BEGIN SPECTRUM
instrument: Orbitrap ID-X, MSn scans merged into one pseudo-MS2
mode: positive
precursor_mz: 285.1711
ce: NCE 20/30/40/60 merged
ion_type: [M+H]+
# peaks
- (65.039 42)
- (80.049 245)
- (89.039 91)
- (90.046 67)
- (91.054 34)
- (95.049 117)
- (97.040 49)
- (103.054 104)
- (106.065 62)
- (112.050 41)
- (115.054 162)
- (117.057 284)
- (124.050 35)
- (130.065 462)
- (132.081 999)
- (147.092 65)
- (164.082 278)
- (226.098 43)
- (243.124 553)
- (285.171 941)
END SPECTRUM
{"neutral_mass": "284.1637", "formula": "C16H20N4O", "neutral_losses": "C3H6 (propene) to 243.124", "smiles": "c1ccncc1C1CCCN1c1nccnc1OC(C)C"}
